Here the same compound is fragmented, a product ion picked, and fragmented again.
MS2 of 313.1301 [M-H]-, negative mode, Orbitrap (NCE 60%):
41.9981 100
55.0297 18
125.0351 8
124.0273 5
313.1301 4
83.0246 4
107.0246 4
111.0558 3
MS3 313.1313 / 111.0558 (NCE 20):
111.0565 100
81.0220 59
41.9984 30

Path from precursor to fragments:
C16H17N4O3-, minus C11H10N2O2 gives C5H7N2O-
{"formula": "C16H18N4O3", "smiles": "Cn1c(=O)[nH]cc(C(=O)N2CC(N)C(c3ccccc3)C2)c1=O"}
